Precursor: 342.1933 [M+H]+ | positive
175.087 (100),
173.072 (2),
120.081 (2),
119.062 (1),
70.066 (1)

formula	C18H23N5O2
groups	amide, methoxy, pyridine, pyrrolidine, imidazole
smiles	N1(c2ccc(C(=O)N3CC(OC)CC3c3ncc[nH]3)cn2)CCCC1
instrument	Bruker timsTOF Pro 2
collision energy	40 eV
ccs	188.9
